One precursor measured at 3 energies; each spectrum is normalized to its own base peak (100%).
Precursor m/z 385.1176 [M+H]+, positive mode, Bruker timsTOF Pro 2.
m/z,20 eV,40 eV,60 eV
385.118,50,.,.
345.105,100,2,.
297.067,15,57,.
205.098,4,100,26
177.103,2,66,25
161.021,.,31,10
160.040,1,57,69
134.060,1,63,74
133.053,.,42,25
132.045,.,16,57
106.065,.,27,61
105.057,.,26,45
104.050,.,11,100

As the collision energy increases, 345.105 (C18H15F2N2O3+) gives way to 104.050 (C7H6N+) as the dominant ion.
{"fragments": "345.105 C18H15F2N2O3+; 297.067 C16H10FN2O3+; 177.103 C10H13N2O+; 161.021 C7H4F3O+; 160.040 C9H6NO2+; 134.060 C8H8NO+; 133.053 C8H7NO+; 132.045 C8H6NO+", "formula": "C18H16F4N2O3", "smiles": "CCNC(=O)c1cccc(NC(=O)COc2ccc(C(F)(F)F)cc2F)c1"}
